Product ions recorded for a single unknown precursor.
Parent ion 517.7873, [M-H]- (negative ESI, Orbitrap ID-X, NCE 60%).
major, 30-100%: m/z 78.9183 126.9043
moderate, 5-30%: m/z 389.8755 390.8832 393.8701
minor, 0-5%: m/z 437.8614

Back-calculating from [M-H]-, 517.7873 + 1.0073 yields a neutral mass of 518.7946 Da.
Elemental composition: C15H8Br2INO2, -4.0 ppm, RDBE 11.
With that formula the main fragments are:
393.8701 C14H6BrIN-, loss of CHBrO2
390.8832 C15H7Br2NO2-, loss of an iodine radical (I)
389.8755 C15H6Br2NO2-, loss of hydrogen iodide (HI)
126.9043 I-, loss of C15H7Br2NO2; iodide
78.9183 Br-, loss of C15H7BrINO2; bromide
Parts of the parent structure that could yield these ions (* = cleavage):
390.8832 *c1ccc2c(c1)C(=Cc1cc(Br)c(O)c(Br)c1)C(=O)N2
389.8755 *c1ccc2c(c1)C(=Cc1cc(Br)c(O)c(Br)c1)C(=O)N2
It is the C15H8Br2INO2 compound drawn as O=C1Nc2ccc(I)cc2C1=Cc1cc(Br)c(O)c(Br)c1.
Which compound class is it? Indoles and derivatives / Indolines
